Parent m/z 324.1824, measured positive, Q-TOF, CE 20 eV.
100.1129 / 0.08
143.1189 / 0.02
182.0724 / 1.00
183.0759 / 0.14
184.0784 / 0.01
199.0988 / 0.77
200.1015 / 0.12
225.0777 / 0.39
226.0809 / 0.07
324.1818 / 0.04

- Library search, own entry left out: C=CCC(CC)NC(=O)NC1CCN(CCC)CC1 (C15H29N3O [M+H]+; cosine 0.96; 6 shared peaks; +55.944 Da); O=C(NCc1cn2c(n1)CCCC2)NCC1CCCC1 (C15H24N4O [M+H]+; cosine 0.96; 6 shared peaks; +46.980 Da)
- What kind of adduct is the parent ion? [M+H]+
- MONOISOTOPIC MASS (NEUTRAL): 323.1746
- Formulas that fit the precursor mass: C18H21N5O (+1.6 ppm), C15H27F2NO2S (+6.4 ppm), C18H26FNOS (+9.9 ppm); 23 CHNOPSFCl formulas within 10 ppm
- What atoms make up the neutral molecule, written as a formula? C18H21N5O
- Which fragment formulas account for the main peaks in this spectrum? 225.0777 C12H9N4O+; 199.0988 C11H11N4+; 182.0724 C11H8N3+
- Proposed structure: N(C(=O)NCc1nc(-c2cccc(C#N)c2)c[nH]1)C1CCCCC1
